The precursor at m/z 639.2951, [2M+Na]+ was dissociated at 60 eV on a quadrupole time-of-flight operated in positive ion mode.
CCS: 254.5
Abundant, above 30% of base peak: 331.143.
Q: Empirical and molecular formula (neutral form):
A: C16H21FN2O3
Q: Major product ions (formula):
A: 331.143 C16H21FN2NaO3+
